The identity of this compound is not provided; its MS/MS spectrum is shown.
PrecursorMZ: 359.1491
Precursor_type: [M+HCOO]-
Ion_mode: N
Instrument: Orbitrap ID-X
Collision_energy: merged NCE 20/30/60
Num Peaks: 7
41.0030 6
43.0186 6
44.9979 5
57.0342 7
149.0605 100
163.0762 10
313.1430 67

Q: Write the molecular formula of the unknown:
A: C19H22O4
Q: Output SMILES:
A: O=C(CCc1ccc(O)cc1)CC(O)CCc1ccc(O)cc1
Q: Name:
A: Platyphyllonol
Q: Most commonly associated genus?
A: Alnus
